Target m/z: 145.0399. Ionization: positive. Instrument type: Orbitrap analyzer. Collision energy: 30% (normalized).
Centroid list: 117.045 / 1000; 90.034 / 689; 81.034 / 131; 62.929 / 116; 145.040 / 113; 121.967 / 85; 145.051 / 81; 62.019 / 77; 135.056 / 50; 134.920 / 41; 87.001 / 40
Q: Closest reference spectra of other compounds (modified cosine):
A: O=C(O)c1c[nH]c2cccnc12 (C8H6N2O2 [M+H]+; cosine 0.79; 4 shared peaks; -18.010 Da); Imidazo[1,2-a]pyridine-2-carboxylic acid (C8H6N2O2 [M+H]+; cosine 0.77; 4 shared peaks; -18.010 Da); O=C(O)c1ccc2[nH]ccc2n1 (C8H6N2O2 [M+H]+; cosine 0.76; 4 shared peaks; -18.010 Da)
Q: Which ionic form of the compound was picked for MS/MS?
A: [M+H-H2O]+
Q: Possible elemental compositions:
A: C8H6N2O2 (+1.6 ppm)
Q: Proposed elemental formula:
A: C8H6N2O2
Q: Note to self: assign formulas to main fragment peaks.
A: 117.045 C7H5N2+
